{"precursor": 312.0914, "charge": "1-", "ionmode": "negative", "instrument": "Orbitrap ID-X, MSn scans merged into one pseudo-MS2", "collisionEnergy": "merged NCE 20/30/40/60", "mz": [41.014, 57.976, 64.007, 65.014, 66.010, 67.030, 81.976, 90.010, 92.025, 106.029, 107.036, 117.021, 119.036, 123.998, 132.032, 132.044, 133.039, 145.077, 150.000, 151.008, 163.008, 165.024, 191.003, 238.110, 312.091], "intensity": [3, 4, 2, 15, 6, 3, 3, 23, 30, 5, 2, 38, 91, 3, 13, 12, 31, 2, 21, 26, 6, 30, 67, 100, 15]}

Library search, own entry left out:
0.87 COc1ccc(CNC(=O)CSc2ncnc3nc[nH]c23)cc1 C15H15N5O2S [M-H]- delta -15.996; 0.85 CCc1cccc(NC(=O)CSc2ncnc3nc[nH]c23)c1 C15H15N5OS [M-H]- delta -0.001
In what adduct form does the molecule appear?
[M-H]-
MolecularFormula:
C15H15N5OS
Give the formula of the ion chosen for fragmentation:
C15H14N5OS-
List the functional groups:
amide, thioether, benzene ring, imidazole, pyrimidine
Structure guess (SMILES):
Cc1cccc(C)c1NC(=O)CSc1ncnc2nc[nH]c12
